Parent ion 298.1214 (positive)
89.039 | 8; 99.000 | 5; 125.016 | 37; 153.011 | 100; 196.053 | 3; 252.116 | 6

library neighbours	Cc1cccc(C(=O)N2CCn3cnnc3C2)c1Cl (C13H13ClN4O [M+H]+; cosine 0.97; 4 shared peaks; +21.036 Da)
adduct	[M+H]+
candidate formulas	C15H20ClNO3 (+3.2 ppm), C18H16FNO2 (-8.0 ppm), C16H15N3O3 (+9.4 ppm); 31 CHNOPSFCl formulas within 10 ppm
formula	C15H20ClNO3
groups	carboxylic acid, amide, benzene ring, aryl chloride
smiles	Cc1cccc(C(=O)NC(CC(C)(C)C)C(=O)O)c1Cl
instrument	Bruker timsTOF Pro 2
collision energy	stepped 20/40/60 eV
ccs	167.8
